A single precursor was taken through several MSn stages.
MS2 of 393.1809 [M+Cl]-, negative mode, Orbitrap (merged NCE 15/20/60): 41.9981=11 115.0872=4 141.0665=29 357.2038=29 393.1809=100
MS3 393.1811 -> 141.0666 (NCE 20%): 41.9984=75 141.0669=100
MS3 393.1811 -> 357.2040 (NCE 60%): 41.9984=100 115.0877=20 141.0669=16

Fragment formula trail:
C18H26ClN6O2- -(C12H17ClN4)-> C6H9N2O2-
C18H26ClN6O2- -(ClH)-> C18H25N6O2-
Q: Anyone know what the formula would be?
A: C18H26N6O2
Q: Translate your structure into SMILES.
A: CCCc1c(NC(=O)NC(CCC)C(N)=O)cnn1-c1cc(C)ccn1
